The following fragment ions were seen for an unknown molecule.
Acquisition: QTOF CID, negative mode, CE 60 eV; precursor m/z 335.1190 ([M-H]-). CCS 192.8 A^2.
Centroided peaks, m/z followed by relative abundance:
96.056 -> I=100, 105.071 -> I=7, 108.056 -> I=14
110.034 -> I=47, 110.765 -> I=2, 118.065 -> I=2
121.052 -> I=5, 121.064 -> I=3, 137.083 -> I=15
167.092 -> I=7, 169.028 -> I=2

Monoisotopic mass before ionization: 336.1256. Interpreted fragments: 167.092 C7H11N4O-; 137.083 C6H9N4-; 121.052 C5H5N4-; 110.034 C4H4N3O-; 108.056 C5H6N3-; 105.071 C8H9-; 96.056 C4H6N3-. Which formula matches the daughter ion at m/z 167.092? C7H11N4O-. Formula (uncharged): C15H20N4O3S. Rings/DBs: 8. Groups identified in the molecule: sulfonamide; benzene ring; morpholine. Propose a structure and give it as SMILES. CCc1ccccc1S(=O)(=O)N1CCOC(c2nc(C)n[nH]2)C1.
